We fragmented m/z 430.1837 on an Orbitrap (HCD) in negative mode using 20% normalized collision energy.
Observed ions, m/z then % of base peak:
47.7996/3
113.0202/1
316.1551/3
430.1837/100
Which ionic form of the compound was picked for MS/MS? [M-H]-. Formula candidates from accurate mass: C24H27F2NO4 (+0.4 ppm), C19H25N7O5 (-1.7 ppm), C17H34ClNO9 (-2.9 ppm), C18H29F4NO6 (-4.9 ppm); 63 CHNOPSFCl formulas within 5 ppm. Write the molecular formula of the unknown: C24H27F2NO4. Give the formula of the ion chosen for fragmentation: C24H26F2NO4-. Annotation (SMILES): CC1=C(C(=O)OCC2CCCO2)C(c2ccc(F)c(F)c2)C2=C(CC(C)(C)CC2=O)N1.
